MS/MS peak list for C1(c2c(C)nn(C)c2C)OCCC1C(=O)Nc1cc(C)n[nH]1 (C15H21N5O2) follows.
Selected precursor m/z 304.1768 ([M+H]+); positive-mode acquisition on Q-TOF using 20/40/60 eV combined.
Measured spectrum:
96.057:52 97.029:143 98.072:276 108.057:60 111.093:635 123.093:100 124.052:577 137.108:55 148.088:214 166.098:235 176.083:999 179.119:52 181.134:140 194.093:688 207.114:291 286.167:71
